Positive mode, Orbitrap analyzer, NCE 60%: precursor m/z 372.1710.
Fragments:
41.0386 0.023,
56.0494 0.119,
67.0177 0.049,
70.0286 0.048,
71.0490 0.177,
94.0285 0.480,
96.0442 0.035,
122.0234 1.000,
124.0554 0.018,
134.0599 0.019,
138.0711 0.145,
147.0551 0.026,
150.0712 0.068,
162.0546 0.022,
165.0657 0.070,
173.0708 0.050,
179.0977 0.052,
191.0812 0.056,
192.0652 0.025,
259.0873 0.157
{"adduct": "[M+H]+", "formula": "C20H22FN3O3", "smiles": "C1CN(C(=O)c2ccnc(OC3CCOC3)c2)CCN1c1ccc(F)cc1"}
